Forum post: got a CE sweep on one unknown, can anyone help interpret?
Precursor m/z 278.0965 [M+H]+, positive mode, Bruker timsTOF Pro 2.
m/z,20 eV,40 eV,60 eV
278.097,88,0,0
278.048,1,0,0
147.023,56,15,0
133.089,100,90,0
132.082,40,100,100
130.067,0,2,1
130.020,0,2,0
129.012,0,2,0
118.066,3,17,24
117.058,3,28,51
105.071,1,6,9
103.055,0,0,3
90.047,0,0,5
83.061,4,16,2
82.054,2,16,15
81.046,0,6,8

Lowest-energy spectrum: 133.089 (C9H11N+) on top. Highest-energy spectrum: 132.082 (C9H10N+) on top.
1. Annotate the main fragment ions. 133.089 C9H11N+, 132.082 C9H10N+, 118.066 C8H8N+, 117.058 C8H7N+, 83.061 C4H7N2+, 82.054 C4H6N2+
2. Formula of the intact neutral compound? C13H15N3O2S
3. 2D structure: c1c(S(=O)(=O)N2CCc3c(C)cccc32)cnn1C
4. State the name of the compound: 4-methyl-1-[(1-methyl-1H-pyrazol-4-yl)sulfonyl]-2,3-dihydro-1H-indole
